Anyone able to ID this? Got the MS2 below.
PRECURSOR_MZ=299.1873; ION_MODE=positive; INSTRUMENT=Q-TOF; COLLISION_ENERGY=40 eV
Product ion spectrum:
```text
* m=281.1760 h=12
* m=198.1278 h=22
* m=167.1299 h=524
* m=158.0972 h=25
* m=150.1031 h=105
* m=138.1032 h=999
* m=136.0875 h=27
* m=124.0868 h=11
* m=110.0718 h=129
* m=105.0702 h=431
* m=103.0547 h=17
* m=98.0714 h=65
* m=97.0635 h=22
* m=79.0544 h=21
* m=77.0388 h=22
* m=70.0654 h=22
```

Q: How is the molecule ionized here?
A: [M+H]+
Q: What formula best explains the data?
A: C17H22N4O
Q: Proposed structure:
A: Cc1ccccc1CC(=O)N1CCCC(c2nncn2C)C1
